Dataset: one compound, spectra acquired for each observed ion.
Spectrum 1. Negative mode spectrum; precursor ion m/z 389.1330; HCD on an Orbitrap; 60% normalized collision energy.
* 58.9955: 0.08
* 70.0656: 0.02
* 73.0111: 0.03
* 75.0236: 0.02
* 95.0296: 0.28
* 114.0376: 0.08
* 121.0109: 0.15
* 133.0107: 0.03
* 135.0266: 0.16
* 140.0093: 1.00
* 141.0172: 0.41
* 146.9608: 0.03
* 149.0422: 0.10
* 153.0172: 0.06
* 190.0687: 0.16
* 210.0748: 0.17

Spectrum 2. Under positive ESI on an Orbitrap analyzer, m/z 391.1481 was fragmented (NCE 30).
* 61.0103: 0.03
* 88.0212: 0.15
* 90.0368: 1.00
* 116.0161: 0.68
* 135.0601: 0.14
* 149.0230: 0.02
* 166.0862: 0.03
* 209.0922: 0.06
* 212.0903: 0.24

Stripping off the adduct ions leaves 390.1403 from 389.1330 as [M-H]-, 390.1408 from 391.1481 as [M+H]+.
1. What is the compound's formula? C20H23FN2O3S
2. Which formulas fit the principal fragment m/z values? from the [M-H]- precursor, 210.0748 C11H13FNS-, 141.0172 C7H6FS-, 140.0093 C7H5FS-, 135.0266 C8H7S-, 95.0296 C6H4F-
3. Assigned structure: COc1ccc(NC(=O)N2CCSC(c3ccccc3F)CC2)cc1OC
